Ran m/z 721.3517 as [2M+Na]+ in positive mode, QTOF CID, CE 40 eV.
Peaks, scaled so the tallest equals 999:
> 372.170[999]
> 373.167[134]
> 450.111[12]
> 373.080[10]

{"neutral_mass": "349.1802", "formula": "C18H24FN3O3"}
